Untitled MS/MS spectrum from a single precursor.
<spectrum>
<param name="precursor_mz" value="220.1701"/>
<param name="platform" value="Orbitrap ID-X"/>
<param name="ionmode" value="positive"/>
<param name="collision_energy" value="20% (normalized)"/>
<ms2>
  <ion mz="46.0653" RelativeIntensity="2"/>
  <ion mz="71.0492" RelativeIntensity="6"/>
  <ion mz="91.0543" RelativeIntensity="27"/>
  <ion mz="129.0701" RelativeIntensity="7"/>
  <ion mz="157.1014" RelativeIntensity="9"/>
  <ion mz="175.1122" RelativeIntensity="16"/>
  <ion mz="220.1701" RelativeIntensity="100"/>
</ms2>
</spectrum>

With [M+H]+ as the ion type, we get M = 220.1701 - 1.0073 = 219.1628.
Only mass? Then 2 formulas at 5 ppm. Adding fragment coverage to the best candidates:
C14H21NO +2.3 ppm, 76%
C11H22FNO2 -2.9 ppm, 12%
Best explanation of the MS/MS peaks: C14H21NO (+2.3 ppm, RDBE 5).
The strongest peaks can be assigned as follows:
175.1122 C12H15O+, loss of dimethylamine or ethylamine (C2H7N)
157.1014 C12H13+, loss of C2H9NO
129.0701 C10H9+, loss of C4H13NO
91.0543 C7H7+, loss of C7H15NO; benzyl/tropylium
71.0492 C4H7O+, loss of C10H15N
Portions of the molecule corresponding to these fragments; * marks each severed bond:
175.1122 *C(Cc1ccccc1)C1CCCO1
91.0543 *Cc1ccccc1
71.0492 *C1CCCO1
Result: Zylofuramine | C14H21NO | CCNC(Cc1ccccc1)C1CCCO1
